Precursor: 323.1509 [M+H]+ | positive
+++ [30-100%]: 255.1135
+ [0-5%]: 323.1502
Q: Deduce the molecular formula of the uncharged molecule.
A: C18H18N4O2
Q: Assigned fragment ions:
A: 255.1135 C15H15N2O2+
Q: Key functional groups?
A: amide; benzene ring; pyridine; imidazole
Q: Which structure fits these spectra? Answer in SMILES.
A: Cc1cccc(-c2ccc(C(=O)NCCn3ccnc3)c(=O)[nH]2)c1
Q: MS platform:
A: Bruker timsTOF Pro 2
Q: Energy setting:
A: 20 eV
Q: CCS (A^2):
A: 185.4
